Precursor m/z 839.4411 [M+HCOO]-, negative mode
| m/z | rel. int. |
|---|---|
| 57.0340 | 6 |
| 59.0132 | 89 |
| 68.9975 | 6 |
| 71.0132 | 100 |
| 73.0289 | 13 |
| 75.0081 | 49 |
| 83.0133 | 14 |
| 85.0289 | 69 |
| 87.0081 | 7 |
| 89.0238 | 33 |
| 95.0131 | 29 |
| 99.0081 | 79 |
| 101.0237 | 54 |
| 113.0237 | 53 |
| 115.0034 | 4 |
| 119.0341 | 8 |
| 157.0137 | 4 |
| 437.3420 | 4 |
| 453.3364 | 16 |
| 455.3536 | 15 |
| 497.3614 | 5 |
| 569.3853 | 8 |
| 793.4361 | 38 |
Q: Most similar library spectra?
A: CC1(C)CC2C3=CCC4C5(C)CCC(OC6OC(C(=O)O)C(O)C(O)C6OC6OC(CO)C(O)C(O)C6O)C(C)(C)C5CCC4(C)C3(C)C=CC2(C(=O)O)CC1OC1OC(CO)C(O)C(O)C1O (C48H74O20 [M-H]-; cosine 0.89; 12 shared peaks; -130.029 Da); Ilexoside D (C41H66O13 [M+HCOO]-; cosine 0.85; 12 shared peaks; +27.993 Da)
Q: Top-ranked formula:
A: C42H66O14
Q: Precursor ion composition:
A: C43H67O16-
Q: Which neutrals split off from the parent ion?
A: CH2O2 (formic acid from the adduct) to 793.4361
Q: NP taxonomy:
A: Terpenoids; Triterpenoids; Oleanane triterpenoids
Q: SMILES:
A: CC1(C)CCC2(C(=O)O)CCC3(C)C(=CCC4C5(C)CCC(OC6OC(C(=O)O)C(O)C(O)C6OC6OC(CO)C(O)C(O)C6O)C(C)(C)C5CCC43C)C2C1
Q: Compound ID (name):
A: Zingibroside R1
Q: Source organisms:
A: Hedera taurica, Panax japonicus
Q: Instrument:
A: Orbitrap ID-X
Q: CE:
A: stepped or merged NCE 15/20/60
